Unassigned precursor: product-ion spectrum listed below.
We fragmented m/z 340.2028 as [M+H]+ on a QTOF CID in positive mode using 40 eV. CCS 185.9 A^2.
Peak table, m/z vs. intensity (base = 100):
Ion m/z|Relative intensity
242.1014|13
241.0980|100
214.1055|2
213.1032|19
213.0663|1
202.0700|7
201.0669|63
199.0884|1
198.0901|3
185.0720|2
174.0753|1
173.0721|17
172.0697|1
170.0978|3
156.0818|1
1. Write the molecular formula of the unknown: C20H25N3O2
2. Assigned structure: CCN(CC1CC1)C(=O)CCc1nc2ccccc2c(=O)n1C1CC1
